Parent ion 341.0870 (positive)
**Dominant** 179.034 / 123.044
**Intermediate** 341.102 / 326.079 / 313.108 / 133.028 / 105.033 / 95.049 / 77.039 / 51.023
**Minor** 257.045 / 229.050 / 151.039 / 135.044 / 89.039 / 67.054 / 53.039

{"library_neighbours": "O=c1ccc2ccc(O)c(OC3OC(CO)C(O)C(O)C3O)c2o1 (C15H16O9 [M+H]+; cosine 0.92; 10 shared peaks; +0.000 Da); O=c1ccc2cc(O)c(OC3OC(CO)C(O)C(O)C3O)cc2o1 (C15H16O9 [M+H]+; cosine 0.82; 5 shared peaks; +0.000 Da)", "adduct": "[M+H]+", "neutral_mass": "340.0794", "formula": "C15H16O9", "fragments": "257.045 C14H9O5+, 179.034 C9H7O4+, 133.028 C8H5O2+, 77.039 C6H5+, 51.023 C4H3+", "diagnostic_ions": "77.039 = phenyl", "np_class": "Shikimates and Phenylpropanoids; Coumarins; Simple coumarins", "smiles": "O=c1ccc2cc(OC3OC(CO)C(O)C(O)C3O)c(O)cc2o1", "name": "Esculin", "instrument": "Orbitrap ID-X, MSn scans merged into one pseudo-MS2", "collision_energy": "stepped or merged NCE 20/30/40/60"}
